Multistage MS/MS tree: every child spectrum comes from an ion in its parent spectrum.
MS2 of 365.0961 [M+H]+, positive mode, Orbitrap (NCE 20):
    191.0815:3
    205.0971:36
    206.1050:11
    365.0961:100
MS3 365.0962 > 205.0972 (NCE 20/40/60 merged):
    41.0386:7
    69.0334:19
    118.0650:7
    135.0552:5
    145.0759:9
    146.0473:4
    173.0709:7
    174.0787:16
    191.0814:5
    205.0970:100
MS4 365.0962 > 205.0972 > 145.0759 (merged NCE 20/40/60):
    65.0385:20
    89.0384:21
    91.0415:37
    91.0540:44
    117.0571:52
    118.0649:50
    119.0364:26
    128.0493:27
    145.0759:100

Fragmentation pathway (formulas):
C17H18FN2O4S+ -(C6H5FO2S)-> C11H13N2O2+ -(C2H4O2)-> C9H9N2+
{"formula": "C17H17FN2O4S", "smiles": "COc1ccc(NS(=O)(=O)c2ccccc2F)cc1N1CCCC1=O"}
